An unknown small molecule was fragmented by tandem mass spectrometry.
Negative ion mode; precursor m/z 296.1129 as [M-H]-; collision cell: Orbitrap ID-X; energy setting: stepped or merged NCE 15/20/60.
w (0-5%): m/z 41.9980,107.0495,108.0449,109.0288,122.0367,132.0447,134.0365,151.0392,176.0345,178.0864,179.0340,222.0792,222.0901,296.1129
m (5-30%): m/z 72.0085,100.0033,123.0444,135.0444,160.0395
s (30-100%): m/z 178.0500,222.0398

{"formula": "C14H19NO6", "smiles": "CC(C)(C)OC(=O)NC(Cc1ccc(O)c(O)c1)C(=O)O"}
